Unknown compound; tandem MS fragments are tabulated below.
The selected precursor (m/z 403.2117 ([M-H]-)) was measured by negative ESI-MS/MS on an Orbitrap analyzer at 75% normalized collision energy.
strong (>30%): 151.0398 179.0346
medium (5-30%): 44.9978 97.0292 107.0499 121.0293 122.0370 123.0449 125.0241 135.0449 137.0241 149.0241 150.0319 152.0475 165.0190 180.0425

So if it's [M-H]-, the molecule itself is 403.2117 + 1.0073 = 404.2190 Da.
Against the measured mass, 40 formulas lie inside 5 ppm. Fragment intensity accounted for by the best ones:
C17H33N4O5P +0.3 ppm, 100%
C23H32O6 -2.3 ppm, 100%
C21H31F3O4 +3.8 ppm, 100%
C19H28N6O4 +4.4 ppm, 100%
Equal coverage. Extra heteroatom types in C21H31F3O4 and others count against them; C23H32O6 stands (-2.3 ppm, RDBE 8).
Which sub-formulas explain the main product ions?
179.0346 C9H7O4-, loss of C14H24O2
165.0190 C8H5O4-, loss of C15H26O2
151.0398 C8H7O3-, loss of C15H24O3
150.0319 C8H6O3-, loss of C15H25O3
137.0241 C7H5O3-, loss of C16H26O3
123.0449 C7H7O2-, loss of C16H24O4
122.0370 C7H6O2-, loss of C16H25O4
121.0293 C7H5O2-, loss of C16H26O4
107.0499 C7H7O-, loss of C16H24O5
Bond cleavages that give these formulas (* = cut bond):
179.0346 *Cc1c(O)cc(CO)c(C=O)c1O*
165.0190 *Oc1c(*)c(O)cc(CO)c1C=O
151.0398 *c1c(O)cc(CO)c(C=O)c1*
150.0319 *c1c(O)cc(CO)c(C=O)c1*
These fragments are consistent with Mer NF5003B, C23H32O6 (CC1CCC2C(C)(C)C(O)C(O)CC2(C)C12Cc1c(O)cc(CO)c(C=O)c1O2).
Class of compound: Organoheterocyclic compounds > Benzofurans
